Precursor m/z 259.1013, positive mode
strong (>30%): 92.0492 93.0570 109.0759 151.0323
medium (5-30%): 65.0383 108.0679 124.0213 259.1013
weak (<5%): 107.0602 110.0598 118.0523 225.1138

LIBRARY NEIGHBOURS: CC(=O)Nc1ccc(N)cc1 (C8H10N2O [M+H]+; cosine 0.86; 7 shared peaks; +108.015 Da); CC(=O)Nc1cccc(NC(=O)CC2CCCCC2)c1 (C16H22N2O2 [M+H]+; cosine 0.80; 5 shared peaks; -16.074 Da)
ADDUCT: [M+H]+
NEUTRAL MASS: 258.0939
CANDIDATE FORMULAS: C13H14N4S (+0.4 ppm), C8H18O9 (-4.1 ppm), C10H21ClFO2P (-4.5 ppm); 12 CHNOPSFCl formulas within 5 ppm
FORMULA: C13H14N4S
PRECURSOR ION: C13H15N4S+
FRAGMENTS: 151.0323 C7H7N2S+, 109.0759 C6H9N2+, 108.0679 C6H8N2+, 93.0570 C6H7N+, 92.0492 C6H6N+
SMILES: Nc1ccc(N=C(S)Nc2ccc(N)cc2)cc1
NAME: 1,3-bis(4-aminophenyl)thiourea
INSTRUMENT: Orbitrap ID-X
COLLISION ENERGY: NCE 20/30/60 merged
